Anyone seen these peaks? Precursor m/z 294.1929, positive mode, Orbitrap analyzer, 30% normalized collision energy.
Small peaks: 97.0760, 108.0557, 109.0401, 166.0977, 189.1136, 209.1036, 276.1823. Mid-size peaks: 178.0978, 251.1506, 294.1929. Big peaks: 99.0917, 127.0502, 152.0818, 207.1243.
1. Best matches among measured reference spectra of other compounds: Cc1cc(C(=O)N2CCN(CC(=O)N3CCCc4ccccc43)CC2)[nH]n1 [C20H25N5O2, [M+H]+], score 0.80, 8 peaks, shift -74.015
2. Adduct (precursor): [M+H]+
3. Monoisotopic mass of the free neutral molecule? 293.1852
4. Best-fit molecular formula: C14H23N5O2
5. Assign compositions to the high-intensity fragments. 251.1506 C12H19N4O2+, 207.1243 C10H15N4O+, 178.0978 C9H12N3O+, 152.0818 C7H10N3O+, 109.0401 C5H5N2O+, 99.0917 C5H11N2+
6. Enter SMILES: CC(C)NC(=O)CN1CCN(C(=O)c2cn(C)cn2)CC1
